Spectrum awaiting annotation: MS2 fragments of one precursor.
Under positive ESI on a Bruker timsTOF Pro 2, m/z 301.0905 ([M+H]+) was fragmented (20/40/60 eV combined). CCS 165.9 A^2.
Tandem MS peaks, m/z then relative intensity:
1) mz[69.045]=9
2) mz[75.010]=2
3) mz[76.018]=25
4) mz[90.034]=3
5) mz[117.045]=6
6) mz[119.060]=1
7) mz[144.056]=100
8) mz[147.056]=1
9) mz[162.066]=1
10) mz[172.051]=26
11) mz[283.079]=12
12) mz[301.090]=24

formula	C15H10F2N4O
rdbe	12
groups	amide, benzene ring, pyridine, pyrazole, aryl fluoride
smiles	O=C(Nc1ccc(F)cc1F)c1cc(-n2cccn2)ccn1
name	N-(2,4-difluorophenyl)-4-(1H-pyrazol-1-yl)pyridine-2-carboxamide
